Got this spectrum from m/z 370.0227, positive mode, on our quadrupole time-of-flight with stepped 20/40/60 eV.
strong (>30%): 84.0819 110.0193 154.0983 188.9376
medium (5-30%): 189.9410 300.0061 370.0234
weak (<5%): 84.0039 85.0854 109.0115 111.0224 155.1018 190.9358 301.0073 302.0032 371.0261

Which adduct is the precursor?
[M+H]+
Formula:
C14H16BrN3O2S
Annotation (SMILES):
CC(C(=O)N1CCCCC1c1ncon1)c1ccc(Br)s1
